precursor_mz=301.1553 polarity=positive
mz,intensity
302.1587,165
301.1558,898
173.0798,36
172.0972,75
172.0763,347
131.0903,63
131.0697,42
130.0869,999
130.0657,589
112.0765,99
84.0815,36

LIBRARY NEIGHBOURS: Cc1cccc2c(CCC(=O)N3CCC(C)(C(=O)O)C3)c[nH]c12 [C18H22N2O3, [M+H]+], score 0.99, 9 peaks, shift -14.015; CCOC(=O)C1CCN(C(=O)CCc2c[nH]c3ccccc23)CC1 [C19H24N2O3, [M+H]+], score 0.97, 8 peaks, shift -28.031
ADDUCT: [M+H]+
NEUTRAL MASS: 300.1474
CANDIDATE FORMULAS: C11H26Cl2N4O (-1.1 ppm), C17H20N2O3 (+2.1 ppm), C10H17FN8O2 (+7.2 ppm), C13H26ClFO4 (-7.8 ppm), C10H25N2O6P (+10.0 ppm); 33 CHNOPSFCl formulas within 10 ppm
FORMULA: C17H20N2O3
PRECURSOR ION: C17H21N2O3+
SMILES: CC1(C(=O)O)CCN(C(=O)CCc2c[nH]c3ccccc23)C1
NAME: 1-[3-(1H-indol-3-yl)propanoyl]-3-methylpyrrolidine-3-carboxylic acid
INSTRUMENT: Bruker timsTOF Pro 2
COLLISION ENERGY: 20 eV
CCS: 169.7
